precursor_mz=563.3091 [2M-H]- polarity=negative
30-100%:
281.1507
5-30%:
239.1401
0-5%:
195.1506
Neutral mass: 282.1580
Based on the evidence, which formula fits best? C14H22N2O4
Q: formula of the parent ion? C28H43N4O8-
Major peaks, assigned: 281.1507 C14H21N2O4-; 239.1401 C12H19N2O3-
Structure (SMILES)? CC(=O)N1CCCC1C(=O)NC1CCC(C(=O)O)CC1
Which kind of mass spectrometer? Bruker timsTOF Pro 2
CE: 40 eV
CCS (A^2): 238.2
